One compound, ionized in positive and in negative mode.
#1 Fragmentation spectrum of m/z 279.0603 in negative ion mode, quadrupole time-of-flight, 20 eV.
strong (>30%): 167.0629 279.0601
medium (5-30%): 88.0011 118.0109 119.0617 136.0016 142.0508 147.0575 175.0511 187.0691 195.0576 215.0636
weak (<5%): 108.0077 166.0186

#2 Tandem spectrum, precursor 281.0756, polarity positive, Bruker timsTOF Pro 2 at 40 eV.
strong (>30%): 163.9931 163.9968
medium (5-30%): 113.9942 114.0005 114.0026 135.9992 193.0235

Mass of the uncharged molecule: 280.0676 from 279.0603 as [M-H]-; 280.0683 from 281.0756 as [M+H]+.
Molecular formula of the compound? C10H11F3N2O4
Assign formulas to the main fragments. from the [M-H]- precursor, 215.0636 C9H9F2N2O2-, 195.0576 C9H8FN2O2-, 142.0508 C6H8NO3-, 136.0016 C4HF3NO-, 119.0617 C7H7N2-
Structure, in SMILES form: CCCC(NC(=O)c1ncoc1C(F)(F)F)C(=O)O
